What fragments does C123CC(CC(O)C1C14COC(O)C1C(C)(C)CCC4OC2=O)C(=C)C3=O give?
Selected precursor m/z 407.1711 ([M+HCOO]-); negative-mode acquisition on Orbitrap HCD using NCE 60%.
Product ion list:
269.154(5) (C18H21O2-); 257.154(25) (C17H21O2-); 229.159(2) (C16H21O-); 44.998(100) (CHO2-)
